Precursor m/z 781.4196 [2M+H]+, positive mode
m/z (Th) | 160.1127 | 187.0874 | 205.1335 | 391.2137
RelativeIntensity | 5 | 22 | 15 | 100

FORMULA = C23H26N4O2
FRAGMENTS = 391.2137 C23H27N4O2+; 205.1335 C12H17N2O+; 187.0874 C11H11N2O+; 160.1127 C11H14N+
NAME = 3-(4-methyl-1H-1,3-benzodiazol-2-yl)-N-[1-(4-methylphenyl)-2-oxopiperidin-3-yl]propanamide
SMILES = Cc1ccc(N2CCCC(NC(=O)CCc3nc4c(C)cccc4[nH]3)C2=O)cc1
INSTRUMENT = Bruker timsTOF Pro 2
COLLISION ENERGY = 20/40/60 eV combined
CCS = 275.0
